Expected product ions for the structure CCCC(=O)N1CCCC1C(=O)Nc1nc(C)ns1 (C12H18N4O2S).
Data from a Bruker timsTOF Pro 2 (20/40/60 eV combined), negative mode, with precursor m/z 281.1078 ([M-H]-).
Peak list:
abundant (> 30 %) | 281.109,211.066,208.110,138.068
low abundance (≤ 5 %) | 110.036
CCS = 167.3
